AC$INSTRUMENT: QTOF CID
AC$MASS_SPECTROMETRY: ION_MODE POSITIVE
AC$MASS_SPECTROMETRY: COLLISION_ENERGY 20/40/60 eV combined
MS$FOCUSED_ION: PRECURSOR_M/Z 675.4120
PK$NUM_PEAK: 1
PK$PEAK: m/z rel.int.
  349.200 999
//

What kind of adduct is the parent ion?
[2M+Na]+
Anyone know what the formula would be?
C19H26N4O
Major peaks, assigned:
349.200 C19H26N4NaO+
Ring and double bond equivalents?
9
